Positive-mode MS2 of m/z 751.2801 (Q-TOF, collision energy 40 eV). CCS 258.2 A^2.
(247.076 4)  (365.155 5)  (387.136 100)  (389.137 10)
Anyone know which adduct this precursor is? [2M+Na]+
Q: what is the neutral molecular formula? C18H24N2O4S
Looking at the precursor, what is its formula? C36H48N4NaO8S2+
Sum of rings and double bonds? 8
Give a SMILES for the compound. CCC(NC(=O)C1CC(=O)N(C2CCS(=O)(=O)C2)C1)c1ccccc1
Proper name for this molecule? 1-(1,1-dioxo-1lambda6-thiolan-3-yl)-5-oxo-N-(1-phenylpropyl)pyrrolidine-3-carboxamide
